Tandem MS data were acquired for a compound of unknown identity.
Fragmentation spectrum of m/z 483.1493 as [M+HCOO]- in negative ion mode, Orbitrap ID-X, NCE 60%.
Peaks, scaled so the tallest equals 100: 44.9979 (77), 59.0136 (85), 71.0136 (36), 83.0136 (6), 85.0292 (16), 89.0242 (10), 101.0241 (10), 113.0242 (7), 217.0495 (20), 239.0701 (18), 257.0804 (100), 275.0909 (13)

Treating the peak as [M+HCOO]- leaves a neutral of 483.1493 - 44.9982 = 438.1511 Da.
Considering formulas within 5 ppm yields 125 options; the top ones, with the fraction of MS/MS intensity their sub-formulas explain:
C10H19F5N10O4 0.0 ppm, 100%
C20H29F3O3S2 +0.2 ppm, 100%
C18H18N10O4 -0.3 ppm, 100%
C21H26O10 -3.4 ppm, 100%
Rather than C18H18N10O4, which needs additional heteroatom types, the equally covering C21H26O10 is selected (-3.4 ppm, RDBE 9).
The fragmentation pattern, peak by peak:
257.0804 C15H13O4-, loss of C7H14O8
217.0495 C12H9O4-, loss of C10H18O8
71.0136 C3H3O2-, loss of C19H24O10
59.0136 C2H3O2-, loss of C20H24O10; acetate or sugar cross-ring ion
44.9979 CHO2-, loss of C21H26O10
Explained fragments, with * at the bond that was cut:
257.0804 *C(C)(C)C1Cc2c(cc3oc(C)cc(=O)c3c2O)O1
217.0495 *C1Cc2c(cc3oc(C)cc(=O)c3c2O)O1
71.0136 *C(O)C(*)CO
Compound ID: Monnieriside g; molecular formula C21H26O10; SMILES Cc1cc(=O)c2c(O)c3c(cc2o1)OC(C(C)(C)OC1OC(CO)C(O)C(O)C1O)C3
Likely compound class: Benzopyrans / 1-benzopyrans
Natural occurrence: Cnidium monnieri
